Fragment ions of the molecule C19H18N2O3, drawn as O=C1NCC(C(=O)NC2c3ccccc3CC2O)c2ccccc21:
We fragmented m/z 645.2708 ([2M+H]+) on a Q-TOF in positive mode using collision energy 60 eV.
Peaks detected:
strong (>30%): 133.0654 [C9H9O+] 162.0556 [C9H8NO2+]
medium (5-30%): 134.0602 [C8H8NO+] 145.0292 [C9H5O2+] 146.0609 [C9H8NO+] 191.0822 [C10H11N2O2+] 276.1019 [C18H14NO2+]
weak (<5%): 294.1134 [C18H16NO3+]
CCS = 246.7
